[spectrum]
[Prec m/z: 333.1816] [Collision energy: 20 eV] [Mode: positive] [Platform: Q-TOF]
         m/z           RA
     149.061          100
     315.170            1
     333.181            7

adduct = [M+H]+
candidate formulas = C18H24N2O4 (+2.2 ppm), C13H25ClN6O2 (+4.7 ppm), C9H23F3N8S (+7.5 ppm), C17H27F2O2P (+8.0 ppm), C13H22F2N6O2 (-8.8 ppm); 35 CHNOPSFCl formulas within 10 ppm
formula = C18H24N2O4
groups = amide; lactam; methoxy; benzene ring
smiles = COc1cccc(C(=O)NC2CCC(=O)NC2C2CCCO2)c1C
